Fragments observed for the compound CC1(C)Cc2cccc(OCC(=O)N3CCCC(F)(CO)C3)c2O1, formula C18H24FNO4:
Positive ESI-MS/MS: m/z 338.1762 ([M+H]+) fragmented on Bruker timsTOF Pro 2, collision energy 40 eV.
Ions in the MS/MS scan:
tall | 96.081 [C6H10N+] / 113.084 [C6H11NO+] / 126.092 [C7H12NO+] / 135.045 / 146.098 [C7H13FNO+] / 155.095 [C8H13NO2+] / 177.092 [C11H13O2+]
medium | 114.092 [C6H12NO+]
Collision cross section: 179.3
